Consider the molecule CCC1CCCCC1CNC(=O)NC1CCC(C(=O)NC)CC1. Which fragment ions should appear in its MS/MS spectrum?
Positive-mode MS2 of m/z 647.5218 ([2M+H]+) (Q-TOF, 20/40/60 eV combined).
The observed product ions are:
    pk 324.2656 100
    pk 142.1595 45
    pk 183.1140 41
    pk 157.1337 20
    pk 140.1077 19
    pk 126.0917 12
    pk 83.0855 3
    pk 125.1328 2
